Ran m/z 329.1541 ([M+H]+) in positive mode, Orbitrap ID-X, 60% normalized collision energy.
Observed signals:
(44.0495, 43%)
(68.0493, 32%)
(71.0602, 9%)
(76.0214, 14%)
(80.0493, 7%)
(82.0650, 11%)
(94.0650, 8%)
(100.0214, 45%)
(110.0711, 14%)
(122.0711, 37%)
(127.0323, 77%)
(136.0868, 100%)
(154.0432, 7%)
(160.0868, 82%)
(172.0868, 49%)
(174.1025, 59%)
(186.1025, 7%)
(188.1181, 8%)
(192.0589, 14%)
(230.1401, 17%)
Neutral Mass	328.1470
Fragments	174.1025 C10H12N3+; 172.0868 C10H10N3+; 160.0868 C9H10N3+; 136.0868 C7H10N3+; 127.0323 C5H7N2S+
Formula	C16H20N6S
Rdbe	10
Smiles	Cc1ccnc(N2CC3CN(c4nc(C5CC5)ns4)CC3C2)n1
